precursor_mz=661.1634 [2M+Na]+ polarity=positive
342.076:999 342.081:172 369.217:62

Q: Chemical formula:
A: C16H17NO4S
Q: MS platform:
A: Bruker timsTOF Pro 2
Q: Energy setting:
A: 40 eV
Q: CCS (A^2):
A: 239.3
